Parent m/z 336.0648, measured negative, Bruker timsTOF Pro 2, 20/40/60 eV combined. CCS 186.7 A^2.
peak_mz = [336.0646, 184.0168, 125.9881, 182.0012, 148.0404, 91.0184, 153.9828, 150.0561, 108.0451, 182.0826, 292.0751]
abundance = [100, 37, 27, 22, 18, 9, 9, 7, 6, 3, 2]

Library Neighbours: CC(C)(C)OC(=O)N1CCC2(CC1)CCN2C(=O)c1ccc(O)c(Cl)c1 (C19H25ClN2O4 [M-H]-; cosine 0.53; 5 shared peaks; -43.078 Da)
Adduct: [M-H]-
Neutral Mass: 337.0717
Candidate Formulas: C16H16ClNO5 (+1.1 ppm), C13H17ClFNO6 (-2.3 ppm), C14H13ClFN5O2 (-6.2 ppm), C10H14ClF2N7S (+9.7 ppm); 93 CHNOPSFCl formulas within 10 ppm
Formula: C16H16ClNO5
Fragments: 184.0168 C8H7ClNO2-; 182.0012 C8H5ClNO2-; 148.0404 C8H6NO2-; 125.9881 C6H3ClO-; 91.0184 C6H3O-
Groups: ester, amide, phenol, methoxy, benzene ring, furan, aryl chloride
Smiles: COC(=O)c1cc(CN(C)C(=O)c2ccc(O)c(Cl)c2)oc1C
